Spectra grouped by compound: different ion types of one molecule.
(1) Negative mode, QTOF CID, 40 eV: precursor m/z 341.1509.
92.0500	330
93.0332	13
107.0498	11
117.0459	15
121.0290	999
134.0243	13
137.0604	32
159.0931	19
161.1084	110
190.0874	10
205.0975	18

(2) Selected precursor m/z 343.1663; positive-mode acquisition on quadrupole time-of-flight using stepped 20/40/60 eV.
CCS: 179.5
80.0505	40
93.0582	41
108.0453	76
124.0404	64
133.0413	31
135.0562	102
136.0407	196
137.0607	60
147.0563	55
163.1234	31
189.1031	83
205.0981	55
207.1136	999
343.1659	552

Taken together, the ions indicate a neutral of 342.1582 from 341.1509 as [M-H]-, 342.1590 from 343.1663 as [M+H]+.
1. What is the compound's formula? C19H22N2O4
2. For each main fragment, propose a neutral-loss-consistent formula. from the [M-H]- precursor, 161.1084 C10H13N2-, 137.0604 C8H9O2-, 121.0290 C7H5O2-, 92.0500 C6H6N-
3. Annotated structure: COc1ccc2c(c1)OC(C)(C)CN(Cc1ncccc1C(=O)O)C2
